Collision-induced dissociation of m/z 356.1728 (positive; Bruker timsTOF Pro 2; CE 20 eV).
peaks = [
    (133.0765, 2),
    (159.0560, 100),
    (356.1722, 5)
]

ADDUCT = [M+H]+
NEUTRAL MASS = 355.1644
CANDIDATE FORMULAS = C15H30FNO3S2 (+1.2 ppm), C18H21N5O3 (+3.1 ppm), C18H21F4N3 (-4.6 ppm); 47 CHNOPSFCl formulas within 10 ppm
FORMULA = C18H21N5O3
GROUPS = amide; pyridine; pyrazole
SMILES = CCn1cc(OC2COCC2NC(=O)c2cnn3ccc(C)cc23)cn1
NAME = N-[(3S,4S)-4-[(1-ethyl-1H-pyrazol-4-yl)oxy]oxolan-3-yl]-5-methylpyrazolo[1,5-a]pyridine-3-carboxamide
